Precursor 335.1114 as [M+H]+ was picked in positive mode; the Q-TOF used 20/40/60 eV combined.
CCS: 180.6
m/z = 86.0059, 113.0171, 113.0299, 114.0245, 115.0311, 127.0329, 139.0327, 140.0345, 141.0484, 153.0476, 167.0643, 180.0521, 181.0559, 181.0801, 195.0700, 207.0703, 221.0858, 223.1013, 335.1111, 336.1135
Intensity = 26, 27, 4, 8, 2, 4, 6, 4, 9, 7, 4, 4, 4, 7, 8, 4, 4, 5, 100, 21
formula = C14H18N6S2
smiles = Cc1csc(N2CCN(c3nn4cc(C)nc4s3)CC2C)n1
